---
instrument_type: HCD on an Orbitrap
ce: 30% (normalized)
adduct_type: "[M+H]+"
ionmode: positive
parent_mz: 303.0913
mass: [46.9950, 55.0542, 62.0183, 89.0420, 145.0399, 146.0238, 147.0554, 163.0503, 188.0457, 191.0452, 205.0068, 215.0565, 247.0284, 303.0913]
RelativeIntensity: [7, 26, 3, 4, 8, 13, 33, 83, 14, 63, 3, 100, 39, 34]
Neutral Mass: 302.0837
Precursor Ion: C14H15N4O2S+
Fragments: 247.0284 C10H7N4O2S+, 215.0565 C10H7N4O2+, 89.0420 C4H9S+, 55.0542 C4H7+, 46.9950 CH3S+
Formula: C14H14N4O2S
Groups: thioether; benzene ring; pyrimidine
Smiles: CCCCSc1nc(=O)c2nc3ccccc3c(=O)n2[nH]1
